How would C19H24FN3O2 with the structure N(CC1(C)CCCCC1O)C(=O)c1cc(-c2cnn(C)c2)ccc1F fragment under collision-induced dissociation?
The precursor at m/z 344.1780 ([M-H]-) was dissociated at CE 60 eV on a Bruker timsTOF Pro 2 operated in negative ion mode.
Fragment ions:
above 30% of base peak: 155.061 [C10H7N2-], 128.050, 113.026
5-30%: 105.046, 175.067 [C10H8FN2-], 109.066 [C7H9O-], 111.082 [C7H11O-], 133.033 [C8H4FN-]
below 5%: 148.055 [C9H7FN-], 112.017
